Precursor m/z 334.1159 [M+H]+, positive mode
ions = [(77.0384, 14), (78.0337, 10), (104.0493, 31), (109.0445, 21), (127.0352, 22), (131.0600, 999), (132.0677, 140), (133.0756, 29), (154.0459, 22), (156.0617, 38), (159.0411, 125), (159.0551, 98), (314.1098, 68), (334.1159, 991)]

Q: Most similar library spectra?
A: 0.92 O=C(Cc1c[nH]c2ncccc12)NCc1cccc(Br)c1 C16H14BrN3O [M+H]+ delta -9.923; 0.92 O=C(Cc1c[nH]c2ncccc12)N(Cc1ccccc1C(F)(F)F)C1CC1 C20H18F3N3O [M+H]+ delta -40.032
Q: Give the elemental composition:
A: C17H14F3N3O
Q: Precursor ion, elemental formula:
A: C17H15F3N3O+
Q: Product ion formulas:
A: 314.1098 C17H14F2N3O+, 159.0551 C9H7N2O+, 159.0411 C8H6F3+, 132.0677 C8H8N2+, 131.0600 C8H7N2+
Q: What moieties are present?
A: amide; benzene ring; pyridine; trifluoromethyl
Q: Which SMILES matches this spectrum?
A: O=C(Cc1c[nH]c2ncccc12)NCc1ccc(C(F)(F)F)cc1
Q: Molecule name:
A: 2-{1H-PYRROLO[2,3-B]PYRIDIN-3-YL}-N-{[4-(TRIFLUOROMETHYL)PHENYL]METHYL}ACETAMIDE
Q: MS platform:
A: Orbitrap ID-X, MSn scans merged into one pseudo-MS2
Q: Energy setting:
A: NCE 15/20/40/45/60 merged
